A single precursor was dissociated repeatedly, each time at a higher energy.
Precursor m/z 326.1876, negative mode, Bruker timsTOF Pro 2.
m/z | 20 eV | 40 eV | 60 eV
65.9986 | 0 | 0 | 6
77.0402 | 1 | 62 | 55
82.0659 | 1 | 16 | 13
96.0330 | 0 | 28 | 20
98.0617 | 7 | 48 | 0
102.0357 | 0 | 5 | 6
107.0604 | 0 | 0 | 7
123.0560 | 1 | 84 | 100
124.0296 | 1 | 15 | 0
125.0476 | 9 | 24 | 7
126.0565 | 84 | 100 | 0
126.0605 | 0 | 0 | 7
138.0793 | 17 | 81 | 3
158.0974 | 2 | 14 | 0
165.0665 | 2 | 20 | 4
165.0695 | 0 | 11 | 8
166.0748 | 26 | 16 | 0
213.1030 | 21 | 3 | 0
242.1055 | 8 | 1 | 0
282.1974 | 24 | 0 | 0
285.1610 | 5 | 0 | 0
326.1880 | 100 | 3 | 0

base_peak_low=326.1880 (C19H24N3O2-); base_peak_high=123.0560 (C6H7N2O-)
- Which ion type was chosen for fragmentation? [M-H]-
- MS2 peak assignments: 282.1974 C18H24N3-, 166.0748 C8H10N2O2-, 165.0665 C8H9N2O2-, 158.0974 C11H12N-, 138.0793 C7H10N2O-, 124.0296 C5H4N2O2-, 123.0560 C6H7N2O-, 98.0617 C5H8NO-
- Provide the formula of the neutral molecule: C19H25N3O2
- Can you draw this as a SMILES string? Cc1noc(C(C)C)c1NC(=O)N1CCCCC1c1ccccc1
